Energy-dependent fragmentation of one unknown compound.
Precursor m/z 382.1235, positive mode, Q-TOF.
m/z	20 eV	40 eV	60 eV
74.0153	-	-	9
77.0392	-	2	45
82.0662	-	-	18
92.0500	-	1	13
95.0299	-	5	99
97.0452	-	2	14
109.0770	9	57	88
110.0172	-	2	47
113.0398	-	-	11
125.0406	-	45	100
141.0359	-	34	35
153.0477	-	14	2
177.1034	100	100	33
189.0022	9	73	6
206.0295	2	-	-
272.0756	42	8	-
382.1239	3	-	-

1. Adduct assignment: [M+H]+
2. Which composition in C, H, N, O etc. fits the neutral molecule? C17H20FN3O4S
3. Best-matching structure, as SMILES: COc1ccc(S(=O)(=O)NC2(c3noc(C4CC4)n3)CCCC2)cc1F
